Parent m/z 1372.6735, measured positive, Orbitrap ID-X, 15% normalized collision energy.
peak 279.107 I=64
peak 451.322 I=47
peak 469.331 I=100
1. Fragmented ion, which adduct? [M+NH4]+
2. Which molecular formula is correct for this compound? C63H102O31
3. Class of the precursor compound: Prenol lipids / Terpene glycosides
4. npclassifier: Terpenoids > Triterpenoids > Oleanane triterpenoids
5. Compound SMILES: CC1OC(OC2C(O)COC(OC3C(C)OC(OC4C(OC(=O)C56CCC(C)(C)CC5C5=CCC7C8(C)CC(O)C(OC9OC(CO)C(O)C(O)C9O)C(C)(CO)C8C(O)CC7(C)C5(C)CC6)OCC(O)C4O)C(O)C3OC3OCC(O)(CO)C3O)C2O)C(O)C(O)C1O
6. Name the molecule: Mi-saponin B
7. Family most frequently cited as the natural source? Sapotaceae
